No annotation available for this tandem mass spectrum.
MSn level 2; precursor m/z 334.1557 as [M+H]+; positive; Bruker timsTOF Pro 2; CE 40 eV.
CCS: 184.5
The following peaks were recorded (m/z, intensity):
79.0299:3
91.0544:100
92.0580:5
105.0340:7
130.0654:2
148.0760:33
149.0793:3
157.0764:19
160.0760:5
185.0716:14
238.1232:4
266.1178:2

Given [M+H]+, one obtains M = 334.1557 - 1.0073 = 333.1484 Da.
Only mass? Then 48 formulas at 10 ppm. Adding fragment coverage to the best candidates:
C17H20FN3O3 -1.3 ppm, 96%
C20H19N3O2 +2.1 ppm, 97%
C17H23N3O2S -8.0 ppm, 96%
Tied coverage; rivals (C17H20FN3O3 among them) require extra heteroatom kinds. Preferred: C20H19N3O2, +2.1 ppm, RDBE 13.
Annotated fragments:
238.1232 C16H16NO+, loss of C4H4N2O
185.0716 C11H9N2O+, loss of C9H11NO
160.0760 C10H10NO+, loss of C10H10N2O
157.0764 C10H9N2+, loss of C10H11NO2
148.0760 C9H10NO+, loss of C11H10N2O
105.0340 C7H5O+, loss of C13H15N3O; benzoyl
91.0544 C7H7+, loss of C13H13N3O2; benzyl/tropylium
In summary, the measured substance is O=C(c1ccc(Cn2cccn2)cc1)N1CCOc2ccccc2C1, of composition C20H19N3O2.
